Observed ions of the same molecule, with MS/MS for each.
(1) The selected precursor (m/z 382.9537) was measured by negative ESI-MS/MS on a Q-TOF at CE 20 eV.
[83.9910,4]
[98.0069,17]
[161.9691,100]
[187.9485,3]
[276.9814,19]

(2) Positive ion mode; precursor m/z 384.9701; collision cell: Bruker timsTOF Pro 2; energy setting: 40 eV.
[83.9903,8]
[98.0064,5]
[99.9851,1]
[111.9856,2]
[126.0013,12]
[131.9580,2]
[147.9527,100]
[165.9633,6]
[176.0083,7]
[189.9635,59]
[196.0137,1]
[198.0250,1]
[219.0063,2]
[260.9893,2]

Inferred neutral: 383.9610 from 382.9537 as [M-H]-, 383.9628 from 384.9701 as [M+H]+
Formula: C12H8ClF3N2O3S2
Fragments: from the [M+H]+ precursor, 189.9635 C5H4NO3S2+; 147.9527 C3H2NO2S2+; 83.9903 C3H2NS+
Smiles: O=C(CS(=O)(=O)c1nccs1)Nc1c(Cl)cccc1C(F)(F)F
